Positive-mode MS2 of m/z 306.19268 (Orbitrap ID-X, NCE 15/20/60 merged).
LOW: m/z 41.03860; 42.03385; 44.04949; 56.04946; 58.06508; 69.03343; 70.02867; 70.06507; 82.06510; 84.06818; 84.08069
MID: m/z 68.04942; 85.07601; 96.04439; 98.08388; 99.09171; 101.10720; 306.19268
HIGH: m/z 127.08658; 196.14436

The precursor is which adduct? [M+H]+
Best-fit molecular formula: C15H23N5O2
What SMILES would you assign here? Cc1ccc(OC2CCN(C(=O)N3CCN(C)CC3)C2)nn1
